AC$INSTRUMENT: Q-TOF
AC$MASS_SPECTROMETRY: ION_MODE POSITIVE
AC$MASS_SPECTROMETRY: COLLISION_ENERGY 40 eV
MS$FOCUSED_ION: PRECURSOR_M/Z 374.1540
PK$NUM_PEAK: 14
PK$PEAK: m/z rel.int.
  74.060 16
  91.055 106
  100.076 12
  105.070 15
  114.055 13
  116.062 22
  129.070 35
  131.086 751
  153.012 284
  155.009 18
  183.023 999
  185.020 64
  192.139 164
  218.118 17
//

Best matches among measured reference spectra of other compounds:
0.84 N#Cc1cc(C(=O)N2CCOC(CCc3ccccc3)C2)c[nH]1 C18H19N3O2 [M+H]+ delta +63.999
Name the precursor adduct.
[M+H]+
What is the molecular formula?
C19H23N3O3S
Is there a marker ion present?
91.055 = benzyl/tropylium
Which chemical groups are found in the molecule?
urea; benzene ring; morpholine; thiazole
Which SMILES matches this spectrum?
O=C(Nc1nc2c(s1)COCC2)N1CCOC(CCc2ccccc2)C1
